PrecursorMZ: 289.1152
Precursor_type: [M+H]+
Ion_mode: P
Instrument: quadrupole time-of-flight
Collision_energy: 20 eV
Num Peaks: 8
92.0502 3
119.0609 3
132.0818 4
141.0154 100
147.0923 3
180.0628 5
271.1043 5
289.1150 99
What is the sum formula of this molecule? C16H14F2N2O. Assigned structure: O=C(c1cc(F)ccc1F)N(Cc1ccccn1)C1CC1.
